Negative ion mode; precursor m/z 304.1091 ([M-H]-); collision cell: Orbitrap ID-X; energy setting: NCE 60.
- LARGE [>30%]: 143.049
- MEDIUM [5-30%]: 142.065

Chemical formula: C18H15N3O2. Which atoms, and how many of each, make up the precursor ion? C18H14N3O2-. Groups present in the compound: amide, benzene ring, pyridine. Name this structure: 2-(1-Naphthyloxy)-N'-(3-pyridylmethylene)acethydrazide. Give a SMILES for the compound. O=C(COc1cccc2ccccc12)NN=Cc1cccnc1.
